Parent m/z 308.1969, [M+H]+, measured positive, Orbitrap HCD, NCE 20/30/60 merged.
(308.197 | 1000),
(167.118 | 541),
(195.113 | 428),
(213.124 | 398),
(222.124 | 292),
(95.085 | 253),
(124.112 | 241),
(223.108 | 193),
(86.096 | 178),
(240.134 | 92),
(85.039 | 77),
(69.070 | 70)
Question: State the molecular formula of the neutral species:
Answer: C16H25N3O3
Question: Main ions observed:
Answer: 222.124 C11H16N3O2+; 195.113 C10H15N2O2+; 167.118 C9H15N2O+
Question: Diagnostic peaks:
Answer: 86.096 = leucine/isoleucine immonium
Question: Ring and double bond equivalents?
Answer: 6
Question: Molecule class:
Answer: Carboxylic acids and derivatives / Amino acids, peptides, and analogues
Question: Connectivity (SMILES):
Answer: N1C(=O)N(CC(=O)NC2CCCC2)C(=O)C12CCCCC2C
Question: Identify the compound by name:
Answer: N-cyclopentyl-2-(6-methyl-2,4-dioxo-1,3-diazaspiro(4.5)decan-3-yl)acetamide
